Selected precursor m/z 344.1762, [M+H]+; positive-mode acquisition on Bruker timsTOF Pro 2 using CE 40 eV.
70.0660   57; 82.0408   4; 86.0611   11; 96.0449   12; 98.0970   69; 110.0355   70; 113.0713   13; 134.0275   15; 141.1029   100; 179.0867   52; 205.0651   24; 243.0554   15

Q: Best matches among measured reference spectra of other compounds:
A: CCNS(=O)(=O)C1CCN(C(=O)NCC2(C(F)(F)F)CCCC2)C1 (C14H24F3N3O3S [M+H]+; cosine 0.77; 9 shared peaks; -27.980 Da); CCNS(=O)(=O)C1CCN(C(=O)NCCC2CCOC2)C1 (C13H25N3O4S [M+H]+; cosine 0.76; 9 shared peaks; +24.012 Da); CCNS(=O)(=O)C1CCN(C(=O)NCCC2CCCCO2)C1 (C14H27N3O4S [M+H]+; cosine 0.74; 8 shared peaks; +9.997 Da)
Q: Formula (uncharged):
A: C14H25N5O3S
Q: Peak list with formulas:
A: 243.0554 C8H11N4O3S+; 205.0651 C7H13N2O3S+; 134.0275 C4H8NO2S+; 113.0713 C5H9N2O+; 110.0355 C4H4N3O+; 96.0449 C5H6NO+; 86.0611 C4H8NO+; 70.0660 C4H8N+
Q: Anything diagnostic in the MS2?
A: 70.0660 = pyrrolinium (proline/pyrrolidine immonium)
Q: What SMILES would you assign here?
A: CCNS(=O)(=O)C1CCN(C(=O)Nc2cnn(C(C)(C)C)c2)C1
Q: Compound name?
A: N-(1-tert-butyl-1H-pyrazol-4-yl)-3-(ethylsulfamoyl)pyrrolidine-1-carboxamide
